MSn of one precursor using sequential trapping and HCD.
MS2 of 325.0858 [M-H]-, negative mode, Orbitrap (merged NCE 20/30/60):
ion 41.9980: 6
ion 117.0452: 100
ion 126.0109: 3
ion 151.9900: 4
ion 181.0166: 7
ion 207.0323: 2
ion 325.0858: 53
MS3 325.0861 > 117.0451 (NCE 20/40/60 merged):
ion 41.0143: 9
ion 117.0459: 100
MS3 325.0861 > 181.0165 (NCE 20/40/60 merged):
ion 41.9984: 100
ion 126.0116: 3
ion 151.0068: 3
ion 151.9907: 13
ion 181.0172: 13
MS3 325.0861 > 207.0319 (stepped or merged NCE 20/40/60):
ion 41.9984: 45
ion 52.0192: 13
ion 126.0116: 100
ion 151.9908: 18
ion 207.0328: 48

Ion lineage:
C17H14ClN4O- -(C10H9ClN2O)-> C7H5N2-
Question: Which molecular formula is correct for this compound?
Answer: C17H15ClN4O
Question: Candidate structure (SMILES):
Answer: O=C(Nc1cccc(Cl)c1)N1CC(n2cnc3ccccc32)C1
